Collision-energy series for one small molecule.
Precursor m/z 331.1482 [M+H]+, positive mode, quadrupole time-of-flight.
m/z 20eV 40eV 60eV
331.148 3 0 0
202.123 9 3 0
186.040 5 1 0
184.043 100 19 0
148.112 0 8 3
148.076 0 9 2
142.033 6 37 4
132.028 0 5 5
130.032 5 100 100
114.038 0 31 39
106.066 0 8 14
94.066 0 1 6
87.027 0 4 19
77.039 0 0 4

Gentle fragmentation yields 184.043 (C8H10NO2S+) as the main ion, while stronger fragmentation makes 130.032 (C5H8NOS+) the main ion.
Fragment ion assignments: 184.043 C8H10NO2S+, 142.033 C6H8NOS+, 130.032 C5H8NOS+, 114.038 C5H8NS+, 106.066 C7H8N+
Molecular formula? C18H22N2O2S
What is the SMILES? Cc1sc(=O)n(CCC(=O)N(CC2CC2)c2ccccc2)c1C
Identify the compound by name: N-(cyclopropylmethyl)-3-(4,5-dimethyl-2-oxo-2,3-dihydro-1,3-thiazol-3-yl)-N-phenylpropanamide
